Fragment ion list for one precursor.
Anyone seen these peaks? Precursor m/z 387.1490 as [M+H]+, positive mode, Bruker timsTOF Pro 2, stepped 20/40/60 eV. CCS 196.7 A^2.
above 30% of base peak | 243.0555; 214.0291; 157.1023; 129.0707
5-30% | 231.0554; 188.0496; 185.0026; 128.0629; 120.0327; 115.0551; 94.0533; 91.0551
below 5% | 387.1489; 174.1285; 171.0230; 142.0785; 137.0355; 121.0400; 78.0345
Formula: C19H22N4O3S
Smiles: CNS(=O)(=O)c1ccc(NC(=O)N2CC3(CCC3)C2c2ccccc2)nc1
Name: N-[5-(methylsulfamoyl)pyridin-2-yl]-1-phenyl-2-azaspiro[3.3]heptane-2-carboxamide
